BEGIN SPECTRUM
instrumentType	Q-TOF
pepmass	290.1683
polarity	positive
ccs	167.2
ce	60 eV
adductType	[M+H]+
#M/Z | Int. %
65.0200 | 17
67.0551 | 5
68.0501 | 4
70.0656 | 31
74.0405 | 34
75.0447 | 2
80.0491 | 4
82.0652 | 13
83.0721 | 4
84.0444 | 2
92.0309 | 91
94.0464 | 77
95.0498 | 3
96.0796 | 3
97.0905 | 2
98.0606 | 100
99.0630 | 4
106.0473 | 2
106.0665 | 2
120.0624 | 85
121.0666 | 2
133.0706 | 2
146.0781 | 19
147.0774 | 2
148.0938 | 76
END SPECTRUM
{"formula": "C13H21F2N3O2", "smiles": "O=C1CCCC(C(=O)NC2CCN(CC(F)F)CC2)N1"}
